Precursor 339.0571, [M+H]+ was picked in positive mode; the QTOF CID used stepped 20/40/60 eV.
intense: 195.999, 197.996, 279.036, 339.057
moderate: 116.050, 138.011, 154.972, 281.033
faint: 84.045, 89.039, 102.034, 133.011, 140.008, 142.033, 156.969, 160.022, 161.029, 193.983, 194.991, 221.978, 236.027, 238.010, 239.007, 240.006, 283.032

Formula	C15H15ClN2O3S
Smiles	COC(=O)C(C)(C)NC(=O)c1cnc(-c2ccccc2Cl)s1
